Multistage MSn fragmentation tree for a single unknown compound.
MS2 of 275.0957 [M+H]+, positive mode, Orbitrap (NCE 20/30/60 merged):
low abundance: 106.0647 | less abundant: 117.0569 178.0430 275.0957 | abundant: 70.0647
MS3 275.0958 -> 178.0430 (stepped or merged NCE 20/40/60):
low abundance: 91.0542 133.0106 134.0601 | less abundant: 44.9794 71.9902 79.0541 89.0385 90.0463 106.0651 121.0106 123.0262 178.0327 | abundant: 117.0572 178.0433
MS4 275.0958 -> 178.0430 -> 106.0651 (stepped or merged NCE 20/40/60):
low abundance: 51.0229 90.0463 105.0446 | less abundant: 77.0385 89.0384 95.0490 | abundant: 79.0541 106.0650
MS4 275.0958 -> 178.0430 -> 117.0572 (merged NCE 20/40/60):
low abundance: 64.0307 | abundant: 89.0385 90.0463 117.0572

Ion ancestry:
C13H15N4OS+ -(C5H7NO)-> C8H8N3S+
Neutral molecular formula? C13H14N4OS. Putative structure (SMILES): O=C(Nc1snnc1-c1ccccc1)C1CCCN1.
